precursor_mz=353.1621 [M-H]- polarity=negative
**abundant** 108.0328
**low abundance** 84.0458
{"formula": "C19H22N4O3", "fragments": "108.0328 C5H4N2O-; 84.0458 C4H6NO-", "rdbe": "11", "smiles": "COc1ncccc1NC(=O)NC(CN1CCCC1=O)c1ccccc1", "name": "3-(2-methoxypyridin-3-yl)-1-[2-(2-oxopyrrolidin-1-yl)-1-phenylethyl]urea", "instrument": "Bruker timsTOF Pro 2", "collision_energy": "60 eV", "ccs": "200.2"}
